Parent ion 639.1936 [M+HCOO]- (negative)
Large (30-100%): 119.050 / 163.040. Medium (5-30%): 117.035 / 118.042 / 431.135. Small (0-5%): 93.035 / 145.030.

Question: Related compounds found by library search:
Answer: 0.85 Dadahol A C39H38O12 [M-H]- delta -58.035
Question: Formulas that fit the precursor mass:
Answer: C28H34O14 (+0.9 ppm), C24H33F3N4O8S (-2.9 ppm), C23H33F6N2O7P (+4.1 ppm); 396 CHNOPSFCl formulas within 5 ppm
Question: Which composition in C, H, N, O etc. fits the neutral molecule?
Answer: C28H34O14
Question: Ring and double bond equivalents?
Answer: 12
Question: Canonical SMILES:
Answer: O=C(C=Cc1ccc(OC2OC(CO)C(O)C(O)C2O)cc1)OCc1ccc(OC2OC(CO)C(O)C(O)C2O)cc1
Question: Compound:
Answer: Shancigusin I
Question: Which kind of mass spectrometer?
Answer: Orbitrap ID-X, MSn scans merged into one pseudo-MS2
Question: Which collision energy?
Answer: NCE 15/20/40/60 merged
